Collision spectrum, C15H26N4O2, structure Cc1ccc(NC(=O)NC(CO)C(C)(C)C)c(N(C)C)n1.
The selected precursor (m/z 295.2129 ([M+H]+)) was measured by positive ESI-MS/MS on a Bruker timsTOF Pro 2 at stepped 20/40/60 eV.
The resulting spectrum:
93.058=39 = C6H7N+
107.061=34 = C6H7N2+
108.069=78 = C6H8N2+
109.077=161 = C6H9N2+
136.088=63 = C7H10N3+
137.095=297
152.119=653 = C8H14N3+
163.075=200
178.099=1000 = C9H12N3O+
295.214=304 = C15H27N4O2+
